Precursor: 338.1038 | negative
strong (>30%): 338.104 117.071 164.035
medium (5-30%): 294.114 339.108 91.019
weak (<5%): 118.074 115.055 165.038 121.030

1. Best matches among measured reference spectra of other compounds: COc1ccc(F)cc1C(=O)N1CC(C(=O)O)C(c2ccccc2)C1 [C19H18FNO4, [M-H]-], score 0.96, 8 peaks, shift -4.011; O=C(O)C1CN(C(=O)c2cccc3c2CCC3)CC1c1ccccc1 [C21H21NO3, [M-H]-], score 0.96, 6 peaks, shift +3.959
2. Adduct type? [M-H]-
3. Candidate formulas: C12H22F5NS2 (-0.9 ppm), C19H17NO5 (+1.2 ppm), C9H15F6N5O2 (-5.7 ppm); 71 CHNOPSFCl formulas within 10 ppm
4. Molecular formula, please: C19H17NO5
5. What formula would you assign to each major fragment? 294.114 C18H16NO3-; 164.035 C8H6NO3-; 117.071 C9H9-; 91.019 C6H3O-
6. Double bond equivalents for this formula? 12
7. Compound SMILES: O=C(O)C1CN(C(=O)c2cccc3c2OCO3)CC1c1ccccc1
8. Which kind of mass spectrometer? Bruker timsTOF Pro 2
9. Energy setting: 20/40/60 eV combined
10. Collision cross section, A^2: 182.0
